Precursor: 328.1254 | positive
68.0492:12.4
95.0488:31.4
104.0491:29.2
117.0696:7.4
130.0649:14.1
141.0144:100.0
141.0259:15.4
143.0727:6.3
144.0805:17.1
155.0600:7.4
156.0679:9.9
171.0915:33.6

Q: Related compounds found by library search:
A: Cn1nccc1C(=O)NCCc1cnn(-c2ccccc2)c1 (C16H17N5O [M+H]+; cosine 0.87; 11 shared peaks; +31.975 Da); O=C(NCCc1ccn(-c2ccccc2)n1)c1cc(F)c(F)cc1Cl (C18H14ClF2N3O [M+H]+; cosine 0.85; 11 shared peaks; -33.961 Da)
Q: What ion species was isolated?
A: [M+H]+
Q: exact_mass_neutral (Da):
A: 327.1183
Q: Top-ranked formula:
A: C18H15F2N3O
Q: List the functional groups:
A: amide; benzene ring; pyrazole; aryl fluoride
Q: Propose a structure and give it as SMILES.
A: O=C(NCCc1cnn(-c2ccccc2)c1)c1cccc(F)c1F
Q: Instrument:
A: Orbitrap ID-X
Q: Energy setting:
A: 60% (normalized)
